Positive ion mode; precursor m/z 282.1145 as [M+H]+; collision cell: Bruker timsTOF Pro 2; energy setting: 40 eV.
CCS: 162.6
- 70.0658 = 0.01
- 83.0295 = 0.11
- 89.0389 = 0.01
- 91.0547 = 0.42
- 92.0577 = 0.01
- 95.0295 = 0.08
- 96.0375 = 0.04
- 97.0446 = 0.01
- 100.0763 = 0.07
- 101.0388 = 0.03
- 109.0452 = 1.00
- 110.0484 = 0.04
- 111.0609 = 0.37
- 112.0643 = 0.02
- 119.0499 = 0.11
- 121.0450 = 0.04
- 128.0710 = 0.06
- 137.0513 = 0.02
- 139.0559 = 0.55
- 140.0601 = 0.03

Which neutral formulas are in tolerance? C11H17F2NO5 (-0.9 ppm), C8H20N5O2PS (-1.1 ppm), C14H16FNO4 (+3.2 ppm); 25 CHNOPSFCl formulas within 10 ppm
So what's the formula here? C14H16FNO4
The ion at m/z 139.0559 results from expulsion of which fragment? C6H9NO3
Structural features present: carboxylic acid, amide, benzene ring, aryl fluoride
Candidate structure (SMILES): Cc1ccc(F)c(OCC(=O)N(CC(=O)O)C2CC2)c1
